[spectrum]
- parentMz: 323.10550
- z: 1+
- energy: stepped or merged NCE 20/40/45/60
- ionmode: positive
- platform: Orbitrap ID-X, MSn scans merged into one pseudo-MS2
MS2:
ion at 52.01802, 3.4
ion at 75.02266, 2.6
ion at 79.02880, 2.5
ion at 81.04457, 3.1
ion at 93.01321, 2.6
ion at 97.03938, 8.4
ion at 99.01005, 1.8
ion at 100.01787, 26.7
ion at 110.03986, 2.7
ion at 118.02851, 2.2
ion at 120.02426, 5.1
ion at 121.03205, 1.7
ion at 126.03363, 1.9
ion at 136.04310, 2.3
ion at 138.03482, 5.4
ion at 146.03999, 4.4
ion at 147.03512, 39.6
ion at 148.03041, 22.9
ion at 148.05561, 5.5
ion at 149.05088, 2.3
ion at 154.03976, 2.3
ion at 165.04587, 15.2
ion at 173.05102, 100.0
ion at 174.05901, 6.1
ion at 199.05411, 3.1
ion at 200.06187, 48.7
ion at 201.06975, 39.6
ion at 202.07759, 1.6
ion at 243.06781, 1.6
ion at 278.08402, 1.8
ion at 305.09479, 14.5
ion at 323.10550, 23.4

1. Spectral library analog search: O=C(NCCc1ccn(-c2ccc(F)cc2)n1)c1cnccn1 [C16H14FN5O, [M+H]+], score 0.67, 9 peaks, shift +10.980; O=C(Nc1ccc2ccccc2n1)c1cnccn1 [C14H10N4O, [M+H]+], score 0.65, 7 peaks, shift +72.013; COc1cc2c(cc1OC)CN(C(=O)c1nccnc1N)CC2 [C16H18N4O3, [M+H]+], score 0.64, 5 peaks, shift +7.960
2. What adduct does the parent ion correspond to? [M+H]+
3. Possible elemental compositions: C16H11FN6O (+1.2 ppm), C9H21Cl2FN4O3 (+2.3 ppm), C16H19FN2S2 (+2.7 ppm), C16H19O5P (+3.8 ppm), C15H16ClFN4O (-4.5 ppm); 36 CHNOPSFCl formulas within 5 ppm
4. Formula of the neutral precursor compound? C16H11FN6O
5. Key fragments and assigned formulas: 305.09479 C16H10FN6+; 200.06187 C11H7FN3+; 81.04457 C4H5N2+
6. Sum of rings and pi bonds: 14
7. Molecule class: Diazanaphthalenes / Benzodiazines
8. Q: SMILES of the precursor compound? O=C(NNc1nc2cc(F)ccc2n2cccc12)c1cnccn1
